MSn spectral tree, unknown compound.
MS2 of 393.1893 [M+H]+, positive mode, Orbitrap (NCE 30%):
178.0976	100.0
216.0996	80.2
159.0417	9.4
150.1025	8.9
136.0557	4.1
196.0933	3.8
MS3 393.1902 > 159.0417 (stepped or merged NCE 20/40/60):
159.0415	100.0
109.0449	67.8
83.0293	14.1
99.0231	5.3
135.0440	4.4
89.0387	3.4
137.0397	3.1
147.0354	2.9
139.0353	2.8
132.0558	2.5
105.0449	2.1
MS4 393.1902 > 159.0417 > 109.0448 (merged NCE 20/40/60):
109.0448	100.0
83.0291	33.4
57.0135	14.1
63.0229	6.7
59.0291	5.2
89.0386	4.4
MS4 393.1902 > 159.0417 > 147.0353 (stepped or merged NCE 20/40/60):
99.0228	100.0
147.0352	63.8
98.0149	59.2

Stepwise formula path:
C20H24F3N4O+ -(C12H18N4O)-> C8H6F3+ -(CF2)-> C7H6F+
1. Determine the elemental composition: C20H23F3N4O
2. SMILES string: NCC1CCCn2ncc(C(=O)N(Cc3ccccc3C(F)(F)F)C3CC3)c21
